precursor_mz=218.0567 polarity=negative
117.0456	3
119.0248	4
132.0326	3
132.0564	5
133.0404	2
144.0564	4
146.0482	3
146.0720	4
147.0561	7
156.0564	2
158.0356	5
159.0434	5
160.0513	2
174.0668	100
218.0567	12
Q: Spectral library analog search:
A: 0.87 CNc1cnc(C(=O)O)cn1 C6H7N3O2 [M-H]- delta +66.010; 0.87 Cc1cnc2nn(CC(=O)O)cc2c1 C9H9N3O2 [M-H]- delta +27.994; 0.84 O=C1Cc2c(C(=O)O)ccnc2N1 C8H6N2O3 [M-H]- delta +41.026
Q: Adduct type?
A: [M-H]-
Q: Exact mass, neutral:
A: 219.0644
Q: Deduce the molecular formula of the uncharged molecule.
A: C10H9N3O3
Q: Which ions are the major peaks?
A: 174.0668 C9H8N3O-, 159.0434 C8H5N3O-, 158.0356 C8H4N3O-, 146.0720 C8H8N3-, 132.0564 C7H6N3-
Q: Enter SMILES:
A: Cn1cc(-n2cc(C(=O)O)ccc2=O)cn1
Q: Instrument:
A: Orbitrap ID-X
Q: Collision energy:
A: 20% (normalized)
